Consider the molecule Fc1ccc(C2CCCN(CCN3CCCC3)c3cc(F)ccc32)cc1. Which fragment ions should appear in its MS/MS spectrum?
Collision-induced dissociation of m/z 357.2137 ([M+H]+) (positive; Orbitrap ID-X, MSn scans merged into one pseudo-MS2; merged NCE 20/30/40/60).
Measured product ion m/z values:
Big peaks [above 30% of base peak] | 56.049 [C3H6N+] 98.096 [C6H12N+] 286.140 [C18H18F2N+]
Mid-size peaks [5-30%] | 51.023 [C4H3+] 55.054 [C4H7+] 57.013 77.038 [C6H5+] 83.029 109.045 [C7H6F+] 148.056 [C9H7FN+] 149.076 [C10H10F+] 150.071 [C9H9FN+] 176.087 [C11H11FN+] 283.020 357.213 [C22H27F2N2+]
Small peaks [below 5%] | 162.071 [C10H9FN+]
